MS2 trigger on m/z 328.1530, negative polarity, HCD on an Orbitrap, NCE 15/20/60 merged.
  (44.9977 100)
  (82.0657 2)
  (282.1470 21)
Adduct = [M+HCOO]-
Candidate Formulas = C12H26ClNO4 (-0.8 ppm), C14H17N7 (+0.9 ppm), C11H18FN7O (-3.1 ppm); 9 CHNOPSFCl formulas within 5 ppm
Formula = C14H17N7
Fragments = 282.1470 C14H16N7-
Groups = benzene ring
Smiles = c1(C)nnn(CC)c1CNc1cnn(-c2ccccc2)n1
